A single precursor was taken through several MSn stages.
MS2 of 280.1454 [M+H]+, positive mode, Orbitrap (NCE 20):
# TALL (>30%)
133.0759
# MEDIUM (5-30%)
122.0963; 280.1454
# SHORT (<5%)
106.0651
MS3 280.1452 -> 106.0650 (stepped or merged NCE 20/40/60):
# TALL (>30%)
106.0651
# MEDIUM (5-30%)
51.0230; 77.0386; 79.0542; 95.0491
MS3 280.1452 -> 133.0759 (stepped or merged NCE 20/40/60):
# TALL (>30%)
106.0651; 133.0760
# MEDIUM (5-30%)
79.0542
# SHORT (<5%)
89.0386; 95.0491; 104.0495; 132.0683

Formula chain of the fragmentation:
C17H18N3O+ -(C10H10N2O)-> C7H8N+
C17H18N3O+ -(C9H9NO)-> C8H9N2+
Which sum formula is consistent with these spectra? C17H17N3O. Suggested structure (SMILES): CCc1ccc(NC(=O)Nc2c[nH]c3ccccc23)cc1.
